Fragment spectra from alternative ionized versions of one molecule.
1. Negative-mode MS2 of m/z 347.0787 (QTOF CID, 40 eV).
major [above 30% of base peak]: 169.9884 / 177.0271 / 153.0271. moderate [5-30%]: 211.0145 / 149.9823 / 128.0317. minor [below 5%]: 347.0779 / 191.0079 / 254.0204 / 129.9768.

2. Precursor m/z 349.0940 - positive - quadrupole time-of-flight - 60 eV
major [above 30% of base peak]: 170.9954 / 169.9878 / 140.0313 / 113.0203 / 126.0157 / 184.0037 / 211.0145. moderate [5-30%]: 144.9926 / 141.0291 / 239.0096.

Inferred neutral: 348.0860 from 347.0787 as [M-H]-, 348.0867 from 349.0940 as [M+H]+
What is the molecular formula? C16H14F2N4OS. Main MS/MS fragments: from the [M-H]- precursor, 211.0145 C9H5F2N2S-; 128.0317 C6H4F2N-. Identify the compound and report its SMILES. N#CC1CCC(NC(=O)c2csc(Nc3cc(F)cc(F)c3)n2)C1. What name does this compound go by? rac-N-[(1R,3S)-3-cyanocyclopentyl]-2-[(3,5-difluorophenyl)amino]-1,3-thiazole-4-carboxamide.
